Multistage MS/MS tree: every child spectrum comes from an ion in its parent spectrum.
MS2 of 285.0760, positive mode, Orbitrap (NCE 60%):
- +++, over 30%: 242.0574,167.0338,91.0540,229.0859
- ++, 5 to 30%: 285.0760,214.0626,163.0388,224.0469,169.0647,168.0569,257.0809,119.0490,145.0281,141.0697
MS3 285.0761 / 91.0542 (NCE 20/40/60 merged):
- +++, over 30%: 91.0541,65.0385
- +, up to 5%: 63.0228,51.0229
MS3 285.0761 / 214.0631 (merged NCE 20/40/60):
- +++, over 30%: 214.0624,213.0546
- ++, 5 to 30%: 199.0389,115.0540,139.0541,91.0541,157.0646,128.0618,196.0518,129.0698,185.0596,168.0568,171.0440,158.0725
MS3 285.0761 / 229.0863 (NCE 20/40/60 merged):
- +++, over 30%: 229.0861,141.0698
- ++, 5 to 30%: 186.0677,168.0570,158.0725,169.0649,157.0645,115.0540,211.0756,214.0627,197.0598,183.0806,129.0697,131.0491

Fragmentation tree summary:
C16H13O5+, minus C2O2 gives C14H13O3+
Question: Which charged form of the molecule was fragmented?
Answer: [M+H]+
Question: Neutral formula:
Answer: C16H12O5
Question: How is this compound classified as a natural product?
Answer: Shikimates and Phenylpropanoids > Isoflavonoids > Isoflavones
Question: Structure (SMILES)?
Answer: COc1cc(O)c2c(=O)c(-c3ccc(O)cc3)coc2c1
Question: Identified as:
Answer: Prunetin
Question: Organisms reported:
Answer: Pterocarpus angolensis, Trifolium pratense, among others
